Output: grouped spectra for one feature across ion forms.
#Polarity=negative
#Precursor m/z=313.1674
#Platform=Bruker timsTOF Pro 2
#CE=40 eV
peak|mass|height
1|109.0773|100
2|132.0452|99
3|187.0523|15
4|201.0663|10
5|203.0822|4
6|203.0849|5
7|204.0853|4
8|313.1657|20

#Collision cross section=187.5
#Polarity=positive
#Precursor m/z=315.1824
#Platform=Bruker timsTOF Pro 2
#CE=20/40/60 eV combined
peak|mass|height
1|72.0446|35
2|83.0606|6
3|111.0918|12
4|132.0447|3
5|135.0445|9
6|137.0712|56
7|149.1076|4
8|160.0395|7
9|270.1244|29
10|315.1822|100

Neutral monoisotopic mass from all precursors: 314.1747 from 313.1674 as [M-H]-; 314.1751 from 315.1824 as [M+H]+.
- What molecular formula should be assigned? C17H22N4O2
- Give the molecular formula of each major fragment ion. from the [M-H]- precursor, 203.0822 C11H11N2O2-, 187.0523 C10H7N2O2-, 132.0452 C8H6NO-, 109.0773 C6H9N2-
- SMILES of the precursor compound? CCc1cc(C(=O)Nc2ccc(C(=O)N(C)C)c(C)c2)n(C)n1
